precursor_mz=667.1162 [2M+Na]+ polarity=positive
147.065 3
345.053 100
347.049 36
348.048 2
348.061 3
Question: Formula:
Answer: C14H12ClFN4O2
Question: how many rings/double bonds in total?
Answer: 10
Question: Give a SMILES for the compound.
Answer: C(Cc1ccc(F)cc1Cl)NC(=O)c1nccnc1C(N)=O
Question: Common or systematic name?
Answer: N2-[2-(2-chloro-4-fluorophenyl)ethyl]pyrazine-2,3-dicarboxamide
Question: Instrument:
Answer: Bruker timsTOF Pro 2
Question: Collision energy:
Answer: 60 eV
Question: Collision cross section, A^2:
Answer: 236.9
